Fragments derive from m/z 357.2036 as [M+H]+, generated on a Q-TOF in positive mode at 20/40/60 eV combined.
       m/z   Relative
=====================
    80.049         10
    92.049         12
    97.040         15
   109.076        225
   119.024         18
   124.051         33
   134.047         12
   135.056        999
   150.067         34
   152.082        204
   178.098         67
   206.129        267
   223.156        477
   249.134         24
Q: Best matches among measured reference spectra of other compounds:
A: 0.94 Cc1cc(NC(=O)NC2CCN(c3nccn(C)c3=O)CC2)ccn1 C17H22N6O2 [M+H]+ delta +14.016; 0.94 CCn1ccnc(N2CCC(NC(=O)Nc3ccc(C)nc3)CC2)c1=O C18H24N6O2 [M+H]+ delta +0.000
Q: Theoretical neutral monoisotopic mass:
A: 356.1961
Q: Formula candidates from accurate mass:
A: C18H24N6O2 (+0.7 ppm), C12H26F2N6O4 (-5.7 ppm), C26H25F (+6.4 ppm); 48 CHNOPSFCl formulas within 10 ppm
Q: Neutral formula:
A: C18H24N6O2
Q: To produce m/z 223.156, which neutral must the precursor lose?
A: C7H6N2O
Q: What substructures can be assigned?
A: urea, pyridine, piperidine
Q: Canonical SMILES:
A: CCn1ccnc(N2CCC(NC(=O)Nc3ccnc(C)c3)CC2)c1=O
